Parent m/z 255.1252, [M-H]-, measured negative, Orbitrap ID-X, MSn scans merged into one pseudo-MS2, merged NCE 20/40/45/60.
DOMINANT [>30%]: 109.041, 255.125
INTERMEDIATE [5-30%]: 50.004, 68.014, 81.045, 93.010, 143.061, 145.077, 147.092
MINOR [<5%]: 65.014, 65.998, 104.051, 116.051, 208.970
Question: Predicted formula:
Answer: C14H16N4O
Question: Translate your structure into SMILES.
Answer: Cc1[nH]ncc1C(=O)N1CCCC1c1cccnc1
